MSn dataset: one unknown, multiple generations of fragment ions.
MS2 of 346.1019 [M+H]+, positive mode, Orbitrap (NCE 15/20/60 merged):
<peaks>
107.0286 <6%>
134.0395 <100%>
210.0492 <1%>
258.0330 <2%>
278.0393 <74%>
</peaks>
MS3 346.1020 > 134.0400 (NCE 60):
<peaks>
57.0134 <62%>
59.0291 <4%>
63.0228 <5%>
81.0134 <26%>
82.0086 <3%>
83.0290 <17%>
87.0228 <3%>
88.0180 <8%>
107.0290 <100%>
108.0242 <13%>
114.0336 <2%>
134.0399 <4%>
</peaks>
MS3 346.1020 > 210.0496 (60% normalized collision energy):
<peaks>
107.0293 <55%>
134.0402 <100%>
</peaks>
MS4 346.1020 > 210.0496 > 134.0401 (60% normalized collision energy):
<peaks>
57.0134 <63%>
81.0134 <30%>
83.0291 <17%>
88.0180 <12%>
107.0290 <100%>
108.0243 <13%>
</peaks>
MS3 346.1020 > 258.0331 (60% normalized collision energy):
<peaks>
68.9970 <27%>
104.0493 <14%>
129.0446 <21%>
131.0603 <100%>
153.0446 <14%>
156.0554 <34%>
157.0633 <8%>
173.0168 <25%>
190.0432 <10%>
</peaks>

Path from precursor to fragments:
C17H17FN3O2S+ -(C9H12N2O2S)-> C8H5FN+
C17H17FN3O2S+ -(C5H9F)-> C12H8N3O2S+
Q: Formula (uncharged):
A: C17H16FN3O2S
Q: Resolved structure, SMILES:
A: C1CCC(n2c(SCc3cc(C#N)ccc3F)nc(O)cc2=O)C1
